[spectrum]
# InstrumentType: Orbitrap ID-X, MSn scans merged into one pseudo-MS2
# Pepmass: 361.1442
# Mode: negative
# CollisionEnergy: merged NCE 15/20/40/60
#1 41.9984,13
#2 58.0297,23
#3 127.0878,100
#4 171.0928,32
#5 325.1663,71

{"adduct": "[M+Cl]-", "candidate_formulas": "C10H24ClFN8O (+0.7 ppm), C18H22N4O2 (+1.6 ppm), C17H27ClN2O2 (-4.0 ppm); 16 CHNOPSFCl formulas within 5 ppm", "formula": "C18H22N4O2", "precursor_ion": "C18H22ClN4O2-", "diagnostic_ions": "41.9984 = cyanate", "rdbe": "10", "smiles": "CCc1cc(NC(=O)N2CCCC(C(N)=O)C2)c2ccccc2n1"}
